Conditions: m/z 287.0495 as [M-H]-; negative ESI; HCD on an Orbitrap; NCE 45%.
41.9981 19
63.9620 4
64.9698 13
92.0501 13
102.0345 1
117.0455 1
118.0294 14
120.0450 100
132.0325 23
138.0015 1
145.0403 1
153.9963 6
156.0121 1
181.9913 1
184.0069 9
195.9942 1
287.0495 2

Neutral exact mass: 288.0569
Molecular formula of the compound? C14H12N2O3S
Q: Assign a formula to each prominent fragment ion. 132.0325 C7H4N2O-; 120.0450 C7H6NO-; 41.9981 CNO-
How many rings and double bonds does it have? 10
Connectivity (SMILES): O=C1Nc2ccccc2S(=O)(=O)N1Cc1ccccc1
